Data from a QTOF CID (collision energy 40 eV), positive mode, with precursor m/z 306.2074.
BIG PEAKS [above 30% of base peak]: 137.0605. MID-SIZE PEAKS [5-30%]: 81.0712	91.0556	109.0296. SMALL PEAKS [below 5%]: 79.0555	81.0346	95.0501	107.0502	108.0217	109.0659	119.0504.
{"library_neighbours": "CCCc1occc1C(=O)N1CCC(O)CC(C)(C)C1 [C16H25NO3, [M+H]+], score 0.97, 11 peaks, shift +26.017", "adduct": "[M+H]+", "formula": "C18H27NO3", "groups": "amide, piperidine, furan", "smiles": "c1(CCC)occc1C(=O)N1CCC(OC2CCCC2)CC1"}
